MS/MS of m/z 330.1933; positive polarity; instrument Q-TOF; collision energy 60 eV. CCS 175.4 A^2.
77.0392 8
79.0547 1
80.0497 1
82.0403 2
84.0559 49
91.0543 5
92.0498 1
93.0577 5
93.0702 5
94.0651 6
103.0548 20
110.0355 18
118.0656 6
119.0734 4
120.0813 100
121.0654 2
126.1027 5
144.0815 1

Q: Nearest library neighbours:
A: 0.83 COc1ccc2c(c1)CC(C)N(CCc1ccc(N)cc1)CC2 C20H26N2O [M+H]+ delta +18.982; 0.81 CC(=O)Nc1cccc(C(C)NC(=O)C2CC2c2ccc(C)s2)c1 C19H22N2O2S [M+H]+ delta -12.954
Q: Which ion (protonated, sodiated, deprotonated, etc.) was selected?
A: [M+H]+
Q: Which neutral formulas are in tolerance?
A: C9H25ClFN9O (+1.7 ppm), C17H23N5O2 (+2.6 ppm), C16H28ClN3O2 (-3.0 ppm), C12H21F2N9 (-8.4 ppm); 26 CHNOPSFCl formulas within 10 ppm
Q: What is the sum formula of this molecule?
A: C17H23N5O2
Q: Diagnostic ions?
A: 91.0543 = benzyl/tropylium, 77.0392 = phenyl
Q: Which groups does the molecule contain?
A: amide; urea; benzene ring; pyrazole
Q: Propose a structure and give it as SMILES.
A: C(C)(C)n1cc(NC(=O)NCCc2ccc(NC(C)=O)cc2)cn1
Q: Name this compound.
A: N-{4-[2-({[1-(propan-2-yl)-1H-pyrazol-4-yl]carbamoyl}amino)ethyl]phenyl}acetamide
